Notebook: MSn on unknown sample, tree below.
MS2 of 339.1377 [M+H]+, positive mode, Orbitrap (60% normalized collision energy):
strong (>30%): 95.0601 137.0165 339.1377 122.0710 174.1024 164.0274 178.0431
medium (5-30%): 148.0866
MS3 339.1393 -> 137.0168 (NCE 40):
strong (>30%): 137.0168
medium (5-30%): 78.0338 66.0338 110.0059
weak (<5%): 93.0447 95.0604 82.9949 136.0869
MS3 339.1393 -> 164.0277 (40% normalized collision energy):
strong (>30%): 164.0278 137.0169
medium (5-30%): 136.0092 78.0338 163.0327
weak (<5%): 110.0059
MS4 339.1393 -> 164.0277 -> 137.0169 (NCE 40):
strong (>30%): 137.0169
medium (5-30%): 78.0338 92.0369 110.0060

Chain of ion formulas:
C17H19N6S+ -(C11H14N4)-> C6H5N2S+
C17H19N6S+ -(C10H13N3)-> C7H6N3S+ -(CHN)-> C6H5N2S+
{"formula": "C17H18N6S", "smiles": "Cc1cncnc1N1CC2CN(c3nc4cnccc4s3)CC2C1"}
